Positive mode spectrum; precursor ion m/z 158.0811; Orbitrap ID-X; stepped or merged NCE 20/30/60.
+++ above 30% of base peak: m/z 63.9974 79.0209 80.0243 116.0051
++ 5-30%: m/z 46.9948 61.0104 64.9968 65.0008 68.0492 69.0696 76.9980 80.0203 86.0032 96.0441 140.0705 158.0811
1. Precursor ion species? [M+H]+
2. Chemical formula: C7H11NO3
3. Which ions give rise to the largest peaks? 140.0705 C7H10NO2+; 96.0441 C5H6NO+; 69.0696 C5H9+; 68.0492 C4H6N+
4. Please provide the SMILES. O=C(O)CC1CCC(=O)NC1
5. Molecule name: 2-(6-oxopiperidin-3-yl)acetic acid
